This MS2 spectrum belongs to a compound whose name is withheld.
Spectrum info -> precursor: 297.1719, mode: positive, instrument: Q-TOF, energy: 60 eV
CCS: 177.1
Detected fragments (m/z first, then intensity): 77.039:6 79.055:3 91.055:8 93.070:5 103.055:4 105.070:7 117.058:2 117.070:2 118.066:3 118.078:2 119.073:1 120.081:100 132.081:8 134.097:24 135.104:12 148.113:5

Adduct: [M+H]+
Neutral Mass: 296.1637
Precursor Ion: C17H21N4O+
Formula: C17H20N4O
Groups: aniline nitrogen; benzene ring; pyrazole
Name: N,2,5-trimethyl-N-{[3-(1-methyl-1H-pyrazol-4-yl)-1,2-oxazol-5-yl]methyl}aniline
Smiles: Cc1ccc(C)c(N(C)Cc2cc(-c3cnn(C)c3)no2)c1
